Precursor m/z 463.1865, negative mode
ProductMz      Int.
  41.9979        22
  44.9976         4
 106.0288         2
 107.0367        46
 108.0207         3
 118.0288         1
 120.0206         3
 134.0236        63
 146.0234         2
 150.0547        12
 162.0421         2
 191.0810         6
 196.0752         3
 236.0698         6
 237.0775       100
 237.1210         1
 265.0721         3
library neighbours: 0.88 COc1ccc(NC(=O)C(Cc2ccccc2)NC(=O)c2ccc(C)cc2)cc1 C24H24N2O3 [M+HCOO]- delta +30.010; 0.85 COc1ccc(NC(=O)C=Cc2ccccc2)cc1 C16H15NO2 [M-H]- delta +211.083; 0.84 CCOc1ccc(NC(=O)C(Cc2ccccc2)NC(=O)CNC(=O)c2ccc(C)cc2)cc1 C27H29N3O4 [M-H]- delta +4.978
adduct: [M+HCOO]-
formula: C25H26N2O4
diagnostic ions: 41.9979 = cyanate
groups: amide, methoxy, benzene ring
smiles: CCOc1ccc(NC(=O)C(Cc2ccccc2)NC(=O)c2ccc(OC)cc2)cc1
instrument: Orbitrap ID-X
collision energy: 60% (normalized)
